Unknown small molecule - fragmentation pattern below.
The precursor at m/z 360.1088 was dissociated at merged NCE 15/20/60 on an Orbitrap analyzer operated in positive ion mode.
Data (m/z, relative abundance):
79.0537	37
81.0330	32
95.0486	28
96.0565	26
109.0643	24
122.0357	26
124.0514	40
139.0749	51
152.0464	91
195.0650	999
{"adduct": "[M+H]+", "formula": "C18H17NO7", "rdbe": "11", "groups": "ester; methoxy; benzene ring; furan", "smiles": "COc1cc(C(=O)OCc2cc(-c3ccco3)on2)cc(OC)c1OC"}
